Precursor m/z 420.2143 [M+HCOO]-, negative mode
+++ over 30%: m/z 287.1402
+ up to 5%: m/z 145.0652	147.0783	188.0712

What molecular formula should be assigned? C20H29N3O4
Substructure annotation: amide, alcohol, urea, benzene ring, piperidine
Give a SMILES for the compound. Cc1ccc2c(c1C)OCC2NC(=O)N1CCCC(O)(CC(=O)N(C)C)C1
Which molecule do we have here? N-(6,7-dimethyl-2,3-dihydro-1-benzofuran-3-yl)-3-[(dimethylcarbamoyl)methyl]-3-hydroxypiperidine-1-carboxamide
Instrument: Bruker timsTOF Pro 2
Which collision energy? 20/40/60 eV combined
CCS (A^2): 202.4
